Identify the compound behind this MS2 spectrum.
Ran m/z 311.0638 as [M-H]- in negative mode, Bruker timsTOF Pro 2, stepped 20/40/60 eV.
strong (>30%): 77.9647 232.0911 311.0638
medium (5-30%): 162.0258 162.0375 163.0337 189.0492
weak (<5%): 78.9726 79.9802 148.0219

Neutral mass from [M-H]-: 311.0638 + 1.0073 = 312.0711 Da.
We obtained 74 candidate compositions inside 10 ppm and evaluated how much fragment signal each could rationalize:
C12H16N4O2S2 -1.3 ppm, 100%
C9H14F2N4O4S +2.2 ppm, 100%
C14H17ClN2O2S +3.7 ppm, 100%
C13H17N2O3PS +4.3 ppm, 100%
Rather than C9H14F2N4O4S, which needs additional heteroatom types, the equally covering C12H16N4O2S2 is selected (-1.3 ppm, RDBE 7).
Taking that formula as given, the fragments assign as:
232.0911 C12H14N3S-, loss of HNO2S
189.0492 C10H9N2S-, loss of C2H6N2O2S
163.0337 C8H7N2S-, loss of C4H8N2O2S
162.0375 C9H8NS-, loss of C3H7N3O2S
77.9647 NO2S-, loss of C12H15N3S
These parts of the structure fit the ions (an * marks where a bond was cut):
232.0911 *N1CCN(c2nc3c(C)cccc3s2)CC1
163.0337 *N(*)c1nc2c(C)cccc2s1
77.9647 *S(N)(=O)=O
The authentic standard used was 4-(4-methyl-1,3-benzothiazol-2-yl)piperazine-1-sulfonamide, C12H16N4O2S2, SMILES Cc1cccc2sc(N3CCN(S(N)(=O)=O)CC3)nc12.
